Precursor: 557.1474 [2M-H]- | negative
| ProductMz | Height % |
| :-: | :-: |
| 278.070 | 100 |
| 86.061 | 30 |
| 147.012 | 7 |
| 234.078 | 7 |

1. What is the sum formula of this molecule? C10H17NO6S
2. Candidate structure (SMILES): COC1CS(=O)(=O)CC1NC(=O)C(C)(C)C(=O)O
3. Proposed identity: 2-[(4-methoxy-1,1-dioxo-1lambda6-thiolan-3-yl)carbamoyl]-2,2-dimethylacetic acid
4. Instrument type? Bruker timsTOF Pro 2
5. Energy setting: stepped 20/40/60 eV
6. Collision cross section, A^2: 221.0
